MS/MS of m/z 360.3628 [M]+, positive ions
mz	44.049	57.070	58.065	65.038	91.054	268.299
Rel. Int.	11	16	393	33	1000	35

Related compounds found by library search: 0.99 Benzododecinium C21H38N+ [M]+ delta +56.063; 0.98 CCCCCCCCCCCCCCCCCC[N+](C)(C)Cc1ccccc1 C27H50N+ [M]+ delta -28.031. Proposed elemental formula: C25H46N+. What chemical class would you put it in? Benzenoids > Benzene and substituted derivatives > Phenylmethylamines. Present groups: quaternary ammonium, benzene ring, long alkyl chain. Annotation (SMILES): CCCCCCCCCCCCCCCC[N+](C)(C)Cc1ccccc1. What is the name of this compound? Cetalkonium. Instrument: Orbitrap ID-X. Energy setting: NCE 60%.
